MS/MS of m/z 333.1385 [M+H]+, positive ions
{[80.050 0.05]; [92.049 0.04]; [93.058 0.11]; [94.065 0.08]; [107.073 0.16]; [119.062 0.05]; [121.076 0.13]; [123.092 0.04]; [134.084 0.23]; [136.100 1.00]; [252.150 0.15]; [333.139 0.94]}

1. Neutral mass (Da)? 332.1307
2. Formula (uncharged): C16H20N4O2S
3. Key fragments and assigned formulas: 252.150 C16H18N3+, 136.100 C8H12N2+, 134.084 C8H10N2+, 121.076 C7H9N2+, 93.058 C6H7N+
4. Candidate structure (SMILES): CN(C)c1cc(CN2CCc3ccc(S(N)(=O)=O)cc32)ccn1
5. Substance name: 1-{[2-(dimethylamino)pyridin-4-yl]methyl}-2,3-dihydro-1H-indole-6-sulfonamide
6. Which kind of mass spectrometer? Bruker timsTOF Pro 2
7. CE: stepped 20/40/60 eV
8. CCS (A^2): 174.3
